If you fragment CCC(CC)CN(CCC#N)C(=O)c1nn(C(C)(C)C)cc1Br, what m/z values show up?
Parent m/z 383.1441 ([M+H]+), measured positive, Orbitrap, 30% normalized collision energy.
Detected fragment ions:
strong (>30%): 155.1542 [C9H19N2+] 172.9346 [C4H2BrN2O+] 242.9876 [C7H8BrN4O+] 327.0814 [C13H20BrN4O+]
medium (5-30%): 57.0698 [C4H9+] 189.9610
